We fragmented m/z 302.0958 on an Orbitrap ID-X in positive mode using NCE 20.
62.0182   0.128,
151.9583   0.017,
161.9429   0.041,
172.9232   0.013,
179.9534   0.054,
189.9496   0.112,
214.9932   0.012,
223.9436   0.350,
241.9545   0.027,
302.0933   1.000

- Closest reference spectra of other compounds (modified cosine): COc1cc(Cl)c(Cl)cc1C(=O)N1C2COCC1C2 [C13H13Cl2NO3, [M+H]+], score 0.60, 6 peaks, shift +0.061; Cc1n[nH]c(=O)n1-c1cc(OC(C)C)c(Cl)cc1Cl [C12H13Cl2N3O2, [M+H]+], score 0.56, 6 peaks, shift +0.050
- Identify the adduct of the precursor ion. [M+H-H2O]+
- Neutral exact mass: 319.0991
- Chemical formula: C15H17N3O3S
